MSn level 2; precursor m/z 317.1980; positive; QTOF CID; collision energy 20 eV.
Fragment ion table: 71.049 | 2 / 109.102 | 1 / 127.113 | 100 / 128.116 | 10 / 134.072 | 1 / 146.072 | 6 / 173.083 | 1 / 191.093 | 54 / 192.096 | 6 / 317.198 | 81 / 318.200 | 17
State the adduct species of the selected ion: [M+H]+. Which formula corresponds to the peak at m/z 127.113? C8H15O+. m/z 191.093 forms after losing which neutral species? C8H14O. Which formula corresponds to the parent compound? C17H24N4O2. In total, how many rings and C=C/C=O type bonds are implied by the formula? 8. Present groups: amide; pyridine; pyrazole. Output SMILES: Cc1nn(CC(=O)NC(C)(C)C2CCCCO2)c2ncccc12.
